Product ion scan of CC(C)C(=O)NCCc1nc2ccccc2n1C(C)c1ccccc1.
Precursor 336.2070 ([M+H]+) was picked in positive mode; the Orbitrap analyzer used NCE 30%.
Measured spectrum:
30-100%: 105.069, 145.076, 232.144. 5-30%: 162.102, 214.134, 336.207.
